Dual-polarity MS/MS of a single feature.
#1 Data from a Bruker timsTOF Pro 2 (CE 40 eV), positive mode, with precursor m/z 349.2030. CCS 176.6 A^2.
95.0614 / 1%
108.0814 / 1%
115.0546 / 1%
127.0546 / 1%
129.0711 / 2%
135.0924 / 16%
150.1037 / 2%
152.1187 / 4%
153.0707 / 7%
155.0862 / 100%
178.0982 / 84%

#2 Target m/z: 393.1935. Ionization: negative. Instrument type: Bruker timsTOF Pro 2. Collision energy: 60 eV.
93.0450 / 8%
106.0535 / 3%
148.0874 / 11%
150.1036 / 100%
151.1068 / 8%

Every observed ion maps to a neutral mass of 348.1957 from 349.2030 as [M+H]+; 348.1953 from 393.1935 as [M+HCOO]-.
Neutral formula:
C21H24N4O
What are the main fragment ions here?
from the [M+HCOO]- precursor, 150.1036 C8H12N3-; 148.0874 C8H10N3-; 106.0535 C6H6N2-; 93.0450 C5H5N2-
Inferred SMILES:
CC(NC(=O)N1CCC(c2c[nH]cn2)CC1)c1cccc2ccccc12
